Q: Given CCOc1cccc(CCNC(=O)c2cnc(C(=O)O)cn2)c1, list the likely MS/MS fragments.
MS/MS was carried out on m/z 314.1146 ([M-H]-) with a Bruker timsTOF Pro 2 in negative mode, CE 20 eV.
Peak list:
**Tall (over 30%)** 242.094 [C13H12N3O2-]; 270.125 [C15H16N3O2-]
**Medium (5 to 30%)** 162.057 [C9H8NO2-]; 314.115 [C16H16N3O4-]
**Short (up to 5%)** 79.030 [C4H3N2-]; 122.036 [C5H4N3O-]; 150.068 [C7H8N3O-]; 230.094
